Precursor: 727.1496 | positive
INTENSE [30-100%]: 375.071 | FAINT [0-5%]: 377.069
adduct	[2M+Na]+
formula	C15H14F2N4O2S
instrument	Bruker timsTOF Pro 2
collision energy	20 eV
ccs	248.9
